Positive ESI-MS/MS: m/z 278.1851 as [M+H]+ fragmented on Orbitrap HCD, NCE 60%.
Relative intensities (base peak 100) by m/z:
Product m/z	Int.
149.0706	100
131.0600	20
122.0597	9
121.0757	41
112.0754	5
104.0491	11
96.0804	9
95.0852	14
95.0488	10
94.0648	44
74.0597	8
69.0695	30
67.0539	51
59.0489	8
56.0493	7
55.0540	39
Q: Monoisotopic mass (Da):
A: 277.1790
Q: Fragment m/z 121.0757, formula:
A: C7H9N2+
Q: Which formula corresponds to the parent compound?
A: C15H23N3O2
Q: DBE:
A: 6
Q: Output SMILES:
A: N(C(=O)c1cncnc1C(C)C)C1CCOC(C)(C)C1
